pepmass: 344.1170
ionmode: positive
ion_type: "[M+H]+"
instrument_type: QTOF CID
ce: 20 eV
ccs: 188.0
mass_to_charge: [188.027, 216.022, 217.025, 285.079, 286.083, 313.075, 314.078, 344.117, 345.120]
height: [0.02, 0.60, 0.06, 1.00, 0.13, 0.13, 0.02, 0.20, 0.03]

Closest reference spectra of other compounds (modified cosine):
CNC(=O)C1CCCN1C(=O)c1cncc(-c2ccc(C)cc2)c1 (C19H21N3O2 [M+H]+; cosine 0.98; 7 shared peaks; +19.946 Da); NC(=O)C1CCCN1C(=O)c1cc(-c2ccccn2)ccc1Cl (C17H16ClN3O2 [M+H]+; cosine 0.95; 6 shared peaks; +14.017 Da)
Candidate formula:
C18H18ClN3O2
Fragmentation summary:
313.075 C17H14ClN2O2+; 285.079 C16H14ClN2O+; 216.022 C12H7ClNO+
Neutral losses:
CH5N (methylamine) to 313.075
Degree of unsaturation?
11
Substructure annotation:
amide, benzene ring, pyridine, pyrrolidine, aryl chloride
What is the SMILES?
CNC(=O)C1CCCN1C(=O)c1cncc(-c2ccc(Cl)cc2)c1
